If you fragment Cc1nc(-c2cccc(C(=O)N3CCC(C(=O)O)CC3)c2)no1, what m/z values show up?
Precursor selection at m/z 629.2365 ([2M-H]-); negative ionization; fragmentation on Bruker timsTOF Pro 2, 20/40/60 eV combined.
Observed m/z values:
strong (>30%): 314.115
medium (5-30%): 228.114 272.104
weak (<5%): 270.125
Ion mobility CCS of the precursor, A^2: 240.5
